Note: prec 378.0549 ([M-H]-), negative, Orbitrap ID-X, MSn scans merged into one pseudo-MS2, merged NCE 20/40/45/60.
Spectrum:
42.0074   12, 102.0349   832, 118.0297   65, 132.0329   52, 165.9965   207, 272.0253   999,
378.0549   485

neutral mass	379.0627
precursor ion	C19H12N3O4S-
fragments	272.0253 C13H8N2O3S-; 165.9965 C7H4NO2S-; 102.0349 C7H4N-
formula	C19H13N3O4S
rdbe	15
groups	ester, aniline nitrogen, sulfonamide, benzene ring, pyridine
smiles	c1cc(OC(=O)c2cccnc2)ccc1NC1=NS(=O)(=O)c2ccccc21
